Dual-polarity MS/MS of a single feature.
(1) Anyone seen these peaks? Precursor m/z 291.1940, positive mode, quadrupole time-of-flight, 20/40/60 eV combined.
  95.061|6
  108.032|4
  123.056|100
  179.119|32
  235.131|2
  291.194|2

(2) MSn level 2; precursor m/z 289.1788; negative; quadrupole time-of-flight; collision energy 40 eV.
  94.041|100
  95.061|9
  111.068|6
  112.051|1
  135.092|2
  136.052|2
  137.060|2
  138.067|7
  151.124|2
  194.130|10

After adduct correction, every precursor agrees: 290.1867 from 291.1940 as [M+H]+, 290.1861 from 289.1788 as [M-H]-.
1. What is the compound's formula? C14H22N6O
2. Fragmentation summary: from the [M+H]+ precursor, 179.119 C10H15N2O+, 123.056 C6H7N2O+, 95.061 C5H7N2+
3. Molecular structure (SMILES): CCc1c(C(=O)NC(C)c2nc[nH]n2)cnn1C(C)(C)C
